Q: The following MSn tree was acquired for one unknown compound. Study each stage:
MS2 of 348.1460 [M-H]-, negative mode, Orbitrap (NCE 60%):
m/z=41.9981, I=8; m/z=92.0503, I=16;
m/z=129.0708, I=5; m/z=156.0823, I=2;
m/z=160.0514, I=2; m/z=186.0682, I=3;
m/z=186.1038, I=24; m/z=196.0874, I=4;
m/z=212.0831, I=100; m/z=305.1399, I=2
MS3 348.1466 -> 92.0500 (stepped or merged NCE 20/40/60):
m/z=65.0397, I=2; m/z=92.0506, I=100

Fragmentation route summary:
C19H18N5O2- -(C13H12N4O2)-> C6H6N-
Give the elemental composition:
C19H19N5O2
What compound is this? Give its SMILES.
Cc1cc(C)cc(-c2cc(NC(=O)c3ccc(NC(N)=O)cc3)n[nH]2)c1
